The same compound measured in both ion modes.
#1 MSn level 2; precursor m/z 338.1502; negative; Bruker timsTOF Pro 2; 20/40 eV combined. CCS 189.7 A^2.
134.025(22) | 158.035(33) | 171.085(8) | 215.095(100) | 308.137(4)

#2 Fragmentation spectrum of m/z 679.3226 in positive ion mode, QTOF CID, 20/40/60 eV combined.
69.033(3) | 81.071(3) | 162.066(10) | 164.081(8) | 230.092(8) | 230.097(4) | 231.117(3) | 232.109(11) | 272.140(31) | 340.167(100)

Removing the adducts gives 339.1575 from 338.1502 as [M-H]-, 339.1577 from 679.3226 as [2M+H]+.
- Top-ranked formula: C19H21N3O3
- Label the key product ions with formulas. from the [2M+H]+ precursor, 340.167 C19H22N3O3+; 272.140 C15H18N3O2+; 232.109 C12H14N3O2+; 164.081 C8H10N3O+; 162.066 C8H8N3O+
- What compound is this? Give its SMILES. O=C(Nc1ccc(OCc2noc(C3CC3)n2)cc1)C1CC=CCC1
